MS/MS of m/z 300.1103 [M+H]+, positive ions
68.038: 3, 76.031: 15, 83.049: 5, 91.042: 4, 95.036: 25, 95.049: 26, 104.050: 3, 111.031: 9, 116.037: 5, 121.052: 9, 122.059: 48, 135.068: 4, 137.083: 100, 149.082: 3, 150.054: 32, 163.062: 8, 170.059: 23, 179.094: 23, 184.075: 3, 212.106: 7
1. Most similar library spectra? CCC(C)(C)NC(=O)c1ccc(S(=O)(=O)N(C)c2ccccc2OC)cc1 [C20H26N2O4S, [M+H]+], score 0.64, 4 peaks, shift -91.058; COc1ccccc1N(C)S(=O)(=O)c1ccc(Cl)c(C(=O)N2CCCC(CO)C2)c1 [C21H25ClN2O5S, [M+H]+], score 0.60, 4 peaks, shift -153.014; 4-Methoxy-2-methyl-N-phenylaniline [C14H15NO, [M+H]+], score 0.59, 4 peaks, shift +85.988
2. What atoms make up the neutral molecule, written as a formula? C14H13N5O3
3. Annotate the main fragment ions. 179.094 C8H11N4O+, 137.083 C6H9N4+, 121.052 C5H5N4+, 95.049 C6H7O+, 76.031 C6H4+
4. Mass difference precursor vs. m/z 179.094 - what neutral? C6H3NO2
5. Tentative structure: CCCc1cc(Oc2cccc([N+](=O)[O-])c2)n2ncnc2n1
6. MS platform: Bruker timsTOF Pro 2
7. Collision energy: 60 eV
8. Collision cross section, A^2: 173.1
